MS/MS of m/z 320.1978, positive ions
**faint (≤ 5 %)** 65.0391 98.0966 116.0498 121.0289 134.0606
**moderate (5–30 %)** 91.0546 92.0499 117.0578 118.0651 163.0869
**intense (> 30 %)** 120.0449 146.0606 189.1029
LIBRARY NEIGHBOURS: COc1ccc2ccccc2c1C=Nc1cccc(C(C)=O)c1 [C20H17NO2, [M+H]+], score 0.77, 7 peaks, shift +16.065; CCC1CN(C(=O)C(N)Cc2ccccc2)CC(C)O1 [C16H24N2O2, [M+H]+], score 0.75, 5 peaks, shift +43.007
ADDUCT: [M+H]+
NEUTRAL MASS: 319.1896
FORMULA: C17H25N3O3
PRECURSOR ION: C17H26N3O3+
GROUPS: amide, methoxy, tertiary amine, benzene ring, pyrrolidine
SMILES: COC(C)C(=O)Nc1ccc(C(=O)NCCN2CCCC2)cc1
NAME: 4-(2-methoxypropanamido)-N-[2-(pyrrolidin-1-yl)ethyl]benzamide
INSTRUMENT: Bruker timsTOF Pro 2
COLLISION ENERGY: 60 eV
CCS: 188.4
